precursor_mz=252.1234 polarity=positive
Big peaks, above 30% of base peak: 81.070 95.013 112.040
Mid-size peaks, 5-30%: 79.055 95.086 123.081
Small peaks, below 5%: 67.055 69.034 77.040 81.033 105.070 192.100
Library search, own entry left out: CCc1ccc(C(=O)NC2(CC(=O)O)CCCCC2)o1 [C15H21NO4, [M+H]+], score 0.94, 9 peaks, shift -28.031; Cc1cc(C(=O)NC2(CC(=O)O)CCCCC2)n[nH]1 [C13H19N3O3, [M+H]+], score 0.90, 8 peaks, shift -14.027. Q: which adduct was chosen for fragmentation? [M+H]+. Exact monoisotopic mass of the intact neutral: 251.1158. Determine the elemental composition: C13H17NO4. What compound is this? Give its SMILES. O=C(O)CC1(NC(=O)c2ccco2)CCCCC1. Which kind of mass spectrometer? Bruker timsTOF Pro 2. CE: 40 eV. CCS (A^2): 152.6.
